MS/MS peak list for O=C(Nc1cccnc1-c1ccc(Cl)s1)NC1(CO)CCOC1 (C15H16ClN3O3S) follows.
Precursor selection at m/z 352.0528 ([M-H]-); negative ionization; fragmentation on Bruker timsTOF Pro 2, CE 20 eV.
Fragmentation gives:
# high, over 30%
142.0511 / 173.0184 / 208.9950
# mid, 5 to 30%
352.0557
CCS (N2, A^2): 179.1
